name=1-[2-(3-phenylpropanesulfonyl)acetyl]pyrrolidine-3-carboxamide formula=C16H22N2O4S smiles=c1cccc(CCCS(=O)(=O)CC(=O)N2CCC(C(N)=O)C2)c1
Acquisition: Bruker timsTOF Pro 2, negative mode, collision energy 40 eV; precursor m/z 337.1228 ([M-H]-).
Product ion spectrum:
> 30 %:
113.072 [C5H9N2O-], 223.043 [C11H11O3S-]
5–30 %:
70.030 [C3H4NO-], 155.083 [C7H11N2O2-]
≤ 5 %:
63.962 [O2S-], 93.000, 93.002 [C2H5O2S-]
